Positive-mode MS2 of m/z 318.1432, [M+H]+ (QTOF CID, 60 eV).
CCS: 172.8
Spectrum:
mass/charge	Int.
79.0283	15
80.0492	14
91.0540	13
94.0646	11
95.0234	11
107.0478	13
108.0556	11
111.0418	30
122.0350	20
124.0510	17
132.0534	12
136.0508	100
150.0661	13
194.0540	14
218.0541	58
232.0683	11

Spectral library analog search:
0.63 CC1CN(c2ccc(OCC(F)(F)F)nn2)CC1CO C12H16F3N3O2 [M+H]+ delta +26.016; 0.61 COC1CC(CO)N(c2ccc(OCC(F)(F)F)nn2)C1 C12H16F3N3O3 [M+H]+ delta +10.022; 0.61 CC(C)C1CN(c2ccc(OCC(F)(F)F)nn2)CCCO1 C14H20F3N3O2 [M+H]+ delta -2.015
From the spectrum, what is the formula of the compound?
C14H18F3N3O2
Formula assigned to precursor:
C14H19F3N3O2+
Major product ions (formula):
132.0534 C7H6N3+, 108.0556 C5H6N3+, 107.0478 C7H7O+, 95.0234 C4H3N2O+, 94.0646 C6H8N+, 91.0540 C7H7+, 80.0492 C5H6N+, 79.0283 C4H3N2+
Which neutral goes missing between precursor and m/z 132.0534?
C7H13F3O2
What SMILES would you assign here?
CC1CN(c2ccc(OCC(F)(F)F)nn2)CC(C2CC2)O1
